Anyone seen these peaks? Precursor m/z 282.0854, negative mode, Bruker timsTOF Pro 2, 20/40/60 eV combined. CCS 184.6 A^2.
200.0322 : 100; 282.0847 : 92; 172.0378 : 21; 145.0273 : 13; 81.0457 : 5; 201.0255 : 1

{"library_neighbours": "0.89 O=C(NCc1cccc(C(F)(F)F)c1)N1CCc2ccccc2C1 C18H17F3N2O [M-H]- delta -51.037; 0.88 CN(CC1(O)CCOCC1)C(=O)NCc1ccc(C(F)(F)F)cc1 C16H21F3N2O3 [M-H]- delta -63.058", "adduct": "[M-H]-", "candidate_formulas": "C13H12F3N3O (-2.0 ppm), C15H16ClF2N (-4.4 ppm), C10H13F4N3O2 (-6.1 ppm), C12H17ClF3NO (-8.5 ppm), C13H15F2N3S (-9.9 ppm); 29 CHNOPSFCl formulas within 10 ppm", "formula": "C13H12F3N3O", "rdbe": "8", "smiles": "Cn1nccc1C(=O)NCc1ccc(C(F)(F)F)cc1"}
